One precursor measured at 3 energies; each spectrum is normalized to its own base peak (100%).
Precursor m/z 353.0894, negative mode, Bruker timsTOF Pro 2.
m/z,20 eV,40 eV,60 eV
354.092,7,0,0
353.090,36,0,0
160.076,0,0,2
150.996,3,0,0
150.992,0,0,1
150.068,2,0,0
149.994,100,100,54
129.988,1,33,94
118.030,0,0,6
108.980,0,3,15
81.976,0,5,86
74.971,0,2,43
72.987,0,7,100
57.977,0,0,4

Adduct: [M-H]-
Fragments: 149.994 C3H2F2N3S-; 129.988 C3HFN3S-
Formula: C15H16F2N4O2S
Smiles: COc1ccc(C(NC(=O)Nc2nnc(C(F)F)s2)C2CC2)cc1
